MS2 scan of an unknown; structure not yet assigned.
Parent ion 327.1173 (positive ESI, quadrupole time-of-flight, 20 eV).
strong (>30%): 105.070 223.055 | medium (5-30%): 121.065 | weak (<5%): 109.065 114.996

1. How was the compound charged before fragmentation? [M+H]+
2. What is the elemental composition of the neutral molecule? C18H18N2O2S
3. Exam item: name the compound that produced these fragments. 2-[(2-methoxyphenyl)methyl]-5-[(1-phenylethyl)sulfanyl]-1,3,4-oxadiazole
4. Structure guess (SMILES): COc1ccccc1Cc1nnc(SC(C)c2ccccc2)o1
